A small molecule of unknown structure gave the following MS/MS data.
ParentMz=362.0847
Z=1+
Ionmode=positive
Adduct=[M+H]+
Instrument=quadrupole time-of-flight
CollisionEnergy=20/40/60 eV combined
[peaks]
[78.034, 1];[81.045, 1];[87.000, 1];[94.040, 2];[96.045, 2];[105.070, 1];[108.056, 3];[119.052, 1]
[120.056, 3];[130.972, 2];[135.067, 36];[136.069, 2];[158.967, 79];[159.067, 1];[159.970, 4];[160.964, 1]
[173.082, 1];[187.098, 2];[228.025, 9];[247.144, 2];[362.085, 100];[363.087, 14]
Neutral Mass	361.0764
Precursor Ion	C16H17ClN5OS+
Fragments	228.025 C10H11ClNOS+; 158.967 C6H4ClOS+; 135.067 C6H7N4+
Formula	C16H16ClN5OS
Smiles	Cc1csc(C(=O)N2CCC(Nc3ccc4nccn4n3)C2)c1Cl
